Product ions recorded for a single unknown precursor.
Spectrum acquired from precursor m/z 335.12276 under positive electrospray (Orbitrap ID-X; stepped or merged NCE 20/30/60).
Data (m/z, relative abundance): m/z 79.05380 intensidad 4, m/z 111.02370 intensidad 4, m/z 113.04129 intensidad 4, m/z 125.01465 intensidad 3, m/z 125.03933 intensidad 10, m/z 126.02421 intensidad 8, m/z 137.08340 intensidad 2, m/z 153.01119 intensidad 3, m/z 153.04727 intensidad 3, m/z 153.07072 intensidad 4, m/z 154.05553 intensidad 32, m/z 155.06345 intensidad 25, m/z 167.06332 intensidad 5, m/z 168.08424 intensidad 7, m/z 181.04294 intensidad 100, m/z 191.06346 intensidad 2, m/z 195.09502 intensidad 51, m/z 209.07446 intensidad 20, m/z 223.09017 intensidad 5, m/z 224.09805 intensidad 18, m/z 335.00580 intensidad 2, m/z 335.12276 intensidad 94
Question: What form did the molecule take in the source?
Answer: [M+H]+
Question: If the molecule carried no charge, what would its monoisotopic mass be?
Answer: 334.1151
Question: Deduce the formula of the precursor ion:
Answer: C17H20FN2O2S+
Question: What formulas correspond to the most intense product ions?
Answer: 195.09502 C10H15N2S+; 181.04294 C8H9N2OS+; 154.05553 C7H10N2S+
Question: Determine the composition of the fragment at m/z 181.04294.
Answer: C8H9N2OS+
Question: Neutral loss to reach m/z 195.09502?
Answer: C7H5FO2
Question: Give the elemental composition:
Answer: C17H19FN2O2S
Question: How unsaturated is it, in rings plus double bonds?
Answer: 9
Question: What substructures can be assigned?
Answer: amide, benzene ring, thiazole, aryl fluoride
Question: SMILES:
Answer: CCC(Oc1ccc(F)cc1)C(=O)Nc1nc2c(s1)CCCC2
